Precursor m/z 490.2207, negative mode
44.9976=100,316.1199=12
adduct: [M+HCOO]-
formula: C24H27N7O2
rdbe: 15
smiles: Cc1ccc(C)c(-c2cc3c4nnc(CCC(=O)N5CCC(C(N)=O)CC5)n4ccn3n2)c1
instrument: Orbitrap ID-X
collision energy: NCE 20
